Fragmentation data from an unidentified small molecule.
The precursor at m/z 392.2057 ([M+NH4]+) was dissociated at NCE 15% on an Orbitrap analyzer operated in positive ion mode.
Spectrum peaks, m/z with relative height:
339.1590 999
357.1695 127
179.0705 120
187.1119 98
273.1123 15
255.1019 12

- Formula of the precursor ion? C21H30NO6+
- Peak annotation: 357.1695 C21H25O5+; 339.1590 C21H23O4+; 179.0705 C10H11O3+
- Which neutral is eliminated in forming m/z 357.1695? H5NO
- Formula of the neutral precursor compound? C21H26O6
- Structure, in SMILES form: COc1cc(CCc2ccc(OCC(O)C(C)(C)O)cc2)cc2c1OCO2
